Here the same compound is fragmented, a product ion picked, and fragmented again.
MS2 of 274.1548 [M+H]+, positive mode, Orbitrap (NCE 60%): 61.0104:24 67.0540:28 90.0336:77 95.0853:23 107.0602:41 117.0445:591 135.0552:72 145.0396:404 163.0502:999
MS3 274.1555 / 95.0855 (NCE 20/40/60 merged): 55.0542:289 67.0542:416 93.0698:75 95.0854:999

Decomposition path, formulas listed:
C15H20N3O2+, minus C8H9N3O2 gives C7H11+
Q: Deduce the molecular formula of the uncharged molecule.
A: C15H19N3O2
Q: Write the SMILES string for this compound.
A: O=C(NCC(O)C1CCCC1)c1cc2cccnc2[nH]1
